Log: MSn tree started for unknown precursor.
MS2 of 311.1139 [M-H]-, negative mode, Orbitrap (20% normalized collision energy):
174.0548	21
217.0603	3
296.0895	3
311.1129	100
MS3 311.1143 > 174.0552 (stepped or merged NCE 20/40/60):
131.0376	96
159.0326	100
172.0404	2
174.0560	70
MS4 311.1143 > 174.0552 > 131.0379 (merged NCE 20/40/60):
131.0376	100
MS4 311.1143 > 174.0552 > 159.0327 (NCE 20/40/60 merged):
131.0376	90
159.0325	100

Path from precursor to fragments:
C16H15N4O3- -(C6H7N3O)-> C10H8NO2- -(C2H3O)-> C8H5NO-
C16H15N4O3- -(C6H7N3O)-> C10H8NO2- -(CH3)-> C9H5NO2-
{"formula": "C16H16N4O3", "smiles": "COc1ccc2c(=O)c(C(=O)NCCc3cnc[nH]3)c[nH]c2c1"}
